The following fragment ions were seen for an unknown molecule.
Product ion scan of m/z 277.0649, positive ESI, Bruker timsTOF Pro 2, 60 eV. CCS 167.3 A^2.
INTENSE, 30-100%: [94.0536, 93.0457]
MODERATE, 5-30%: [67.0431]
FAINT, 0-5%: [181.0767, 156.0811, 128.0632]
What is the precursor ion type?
[M+H]+
MolecularFormula:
C13H12N2O3S
Unsaturation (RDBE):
9
Which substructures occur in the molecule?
aniline nitrogen, sulfonamide, benzene ring, pyridine
Molecular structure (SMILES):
O=S(=O)(Nc1cccnc1)c1ccc2c(c1)COC2
